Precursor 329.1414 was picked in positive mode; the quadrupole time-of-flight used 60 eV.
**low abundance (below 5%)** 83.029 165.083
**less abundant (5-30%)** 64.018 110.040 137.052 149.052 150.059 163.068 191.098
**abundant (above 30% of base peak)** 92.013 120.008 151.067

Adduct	[M+H]+
Neutral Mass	328.1336
Fragments	191.098 C11H12FN2+; 151.067 C8H8FN2+; 150.059 C8H7FN2+; 120.008 C6H2NO2+; 92.013 C5H2NO+
Formula	C17H17FN4O2
Rdbe	11
Smiles	C1CN(C2CC2)c2ccc(F)cc2N1C(=O)c1ccc(C(N)=O)[nH]1
Name	5-(4-cyclopropyl-7-fluoro-1,2,3,4-tetrahydroquinoxaline-1-carbonyl)-1H-pyrrole-2-carboxamide
